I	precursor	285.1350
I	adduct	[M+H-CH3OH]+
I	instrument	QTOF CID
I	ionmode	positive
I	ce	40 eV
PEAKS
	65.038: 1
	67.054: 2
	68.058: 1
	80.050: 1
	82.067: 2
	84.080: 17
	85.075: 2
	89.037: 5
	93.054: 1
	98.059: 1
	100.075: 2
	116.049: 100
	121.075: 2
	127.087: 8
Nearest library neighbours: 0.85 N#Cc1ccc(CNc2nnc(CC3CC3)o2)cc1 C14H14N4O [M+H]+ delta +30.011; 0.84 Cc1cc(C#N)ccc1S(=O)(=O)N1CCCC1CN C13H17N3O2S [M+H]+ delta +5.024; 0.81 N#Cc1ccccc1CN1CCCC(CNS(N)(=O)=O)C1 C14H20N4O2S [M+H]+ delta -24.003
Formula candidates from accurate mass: C15H28Cl2F2 (+1.0 ppm), C16H20N4O3 (+1.3 ppm), C11H23F3N4OS (-1.7 ppm), C14H25N2O4P (-4.0 ppm), C8H25ClN8OS (-6.7 ppm); 37 CHNOPSFCl formulas within 10 ppm
Assigned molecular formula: C16H20N4O3
Annotated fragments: 127.087 C6H11N2O+, 116.049 C8H6N+, 89.037 C7H5+, 84.080 C5H10N+
Peaks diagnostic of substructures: 84.080 = tetrahydropyridinium (piperidine type)
Give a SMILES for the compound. COC(=O)N1CCCC(NC(=O)NCc2ccc(C#N)cc2)C1
